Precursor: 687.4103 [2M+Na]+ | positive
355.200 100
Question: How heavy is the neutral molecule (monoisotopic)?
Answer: 332.2100
Question: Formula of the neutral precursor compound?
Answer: C19H28N2O3
Question: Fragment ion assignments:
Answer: 355.200 C19H28N2NaO3+
Question: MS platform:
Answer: Bruker timsTOF Pro 2
Question: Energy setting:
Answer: 20 eV
Question: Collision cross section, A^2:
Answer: 264.8
